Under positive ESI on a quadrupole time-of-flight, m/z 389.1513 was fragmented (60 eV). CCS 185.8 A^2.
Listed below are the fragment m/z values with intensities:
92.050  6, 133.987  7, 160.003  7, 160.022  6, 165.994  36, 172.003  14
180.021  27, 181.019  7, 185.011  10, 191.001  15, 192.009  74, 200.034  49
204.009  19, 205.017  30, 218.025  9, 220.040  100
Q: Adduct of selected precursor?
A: [M+H]+
Q: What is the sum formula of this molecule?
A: C18H23F3N2O2S
Q: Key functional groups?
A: amide; piperidine; thiazole; trifluoromethyl
Q: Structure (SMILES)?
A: n1c(C(F)(F)F)csc1C1CCN(C(=O)C2CCCOC2C(=C)C)CC1
